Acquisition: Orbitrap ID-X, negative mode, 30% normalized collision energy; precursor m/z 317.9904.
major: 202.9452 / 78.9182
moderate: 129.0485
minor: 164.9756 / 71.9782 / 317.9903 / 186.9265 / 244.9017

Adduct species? [M-H]-. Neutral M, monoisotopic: 318.9990. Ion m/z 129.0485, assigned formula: C5H9N2S-. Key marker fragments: 78.9182 = bromide. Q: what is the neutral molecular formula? C10H14BrN3O2S. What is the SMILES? CC(C)CNC(=S)NNC(=O)c1ccc(Br)o1.
